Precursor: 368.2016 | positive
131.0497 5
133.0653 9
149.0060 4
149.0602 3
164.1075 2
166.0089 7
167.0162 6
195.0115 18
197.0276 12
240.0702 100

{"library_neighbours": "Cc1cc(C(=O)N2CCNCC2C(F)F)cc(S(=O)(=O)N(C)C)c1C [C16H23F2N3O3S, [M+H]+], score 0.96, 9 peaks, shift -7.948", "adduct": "[M+H]+", "neutral_mass": "367.1930", "formula": "C18H29N3O3S", "precursor_ion": "C18H30N3O3S+", "fragments": "240.0702 C11H14NO3S+, 197.0276 C9H9O3S+, 195.0115 C9H7O3S+", "smiles": "CCCN(C(=O)c1cc(C)c(C)c(S(=O)(=O)N(C)C)c1)C1CCNC1", "instrument": "Bruker timsTOF Pro 2", "collision_energy": "40 eV"}
